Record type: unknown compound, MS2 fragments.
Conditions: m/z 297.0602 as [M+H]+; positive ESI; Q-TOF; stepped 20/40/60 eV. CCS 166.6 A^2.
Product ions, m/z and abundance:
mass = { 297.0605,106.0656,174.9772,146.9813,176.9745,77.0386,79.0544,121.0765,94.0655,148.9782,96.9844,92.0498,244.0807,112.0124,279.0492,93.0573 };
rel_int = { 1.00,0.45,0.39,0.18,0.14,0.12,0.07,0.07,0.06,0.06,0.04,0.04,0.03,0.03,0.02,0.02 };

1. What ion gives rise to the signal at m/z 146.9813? C6H2ClF2+
2. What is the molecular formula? C14H11ClF2N2O
3. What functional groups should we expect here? amide; benzene ring; pyridine; aryl fluoride; aryl chloride
4. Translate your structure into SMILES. Cc1ccc(CNC(=O)c2cc(F)c(F)cc2Cl)cn1
